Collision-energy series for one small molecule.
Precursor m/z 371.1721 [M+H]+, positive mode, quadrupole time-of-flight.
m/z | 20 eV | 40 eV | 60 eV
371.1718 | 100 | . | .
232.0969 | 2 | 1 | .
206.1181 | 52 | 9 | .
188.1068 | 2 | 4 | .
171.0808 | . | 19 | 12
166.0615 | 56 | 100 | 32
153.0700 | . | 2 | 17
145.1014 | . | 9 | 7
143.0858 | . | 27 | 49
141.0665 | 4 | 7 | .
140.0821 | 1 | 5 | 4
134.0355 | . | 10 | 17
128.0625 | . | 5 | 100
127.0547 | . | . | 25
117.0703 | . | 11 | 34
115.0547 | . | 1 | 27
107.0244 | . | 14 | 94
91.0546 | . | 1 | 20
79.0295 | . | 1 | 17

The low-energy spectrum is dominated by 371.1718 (C19H23N4O4+), the high-energy spectrum by 128.0625 (C10H8+).
1. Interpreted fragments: 206.1181 C12H16NO2+; 171.0808 C12H11O+; 166.0615 C7H8N3O2+; 153.0700 C12H9+; 143.0858 C11H11+; 134.0355 C6H4N3O+; 128.0625 C10H8+; 127.0547 C10H7+
2. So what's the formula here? C19H22N4O4
3. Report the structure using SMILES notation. COCc1cc(NC(=O)N2CCC(c3ccccc3C(=O)O)CC2)ncn1
